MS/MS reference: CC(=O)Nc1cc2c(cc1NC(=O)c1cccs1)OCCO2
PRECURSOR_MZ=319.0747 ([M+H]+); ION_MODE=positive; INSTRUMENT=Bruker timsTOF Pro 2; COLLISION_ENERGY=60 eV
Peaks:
82.9948:11,
94.0287:3,
110.0475:6,
110.9901:100,
112.9860:5,
135.0554:2,
166.0737:2,
203.0281:6
CCS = 170.1
